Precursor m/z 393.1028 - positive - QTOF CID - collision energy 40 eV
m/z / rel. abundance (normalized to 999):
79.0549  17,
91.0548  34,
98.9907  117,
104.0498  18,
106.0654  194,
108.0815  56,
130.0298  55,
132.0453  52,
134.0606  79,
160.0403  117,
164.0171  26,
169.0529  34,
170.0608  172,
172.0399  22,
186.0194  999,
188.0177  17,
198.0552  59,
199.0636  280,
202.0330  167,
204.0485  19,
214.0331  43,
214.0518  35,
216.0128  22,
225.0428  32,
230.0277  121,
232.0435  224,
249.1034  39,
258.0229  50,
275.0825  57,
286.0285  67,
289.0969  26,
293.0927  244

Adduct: [M+H]+
Neutral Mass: 392.0943
Formula: C20H16N4O3S
Smiles: Cc1ccc(NC(=O)c2oc3ccccc3c2NC(=O)c2snnc2C)cc1
